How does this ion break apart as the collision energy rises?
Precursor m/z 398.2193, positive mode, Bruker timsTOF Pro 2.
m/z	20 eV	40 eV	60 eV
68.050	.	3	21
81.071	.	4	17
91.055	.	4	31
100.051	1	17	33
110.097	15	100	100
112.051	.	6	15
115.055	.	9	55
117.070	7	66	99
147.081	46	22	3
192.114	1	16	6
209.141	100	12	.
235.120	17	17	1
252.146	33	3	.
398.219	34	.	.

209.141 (C10H17N4O+) dominates at low energy and 110.097 (C7H12N+) at high energy.
{"adduct": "[M+H]+", "formula": "C21H27N5O3", "smiles": "[nH]1nc(C2C(C3CC3)CCN2C(=O)NCc2ccc3c(c2)COCC3)n(C)c1=O"}
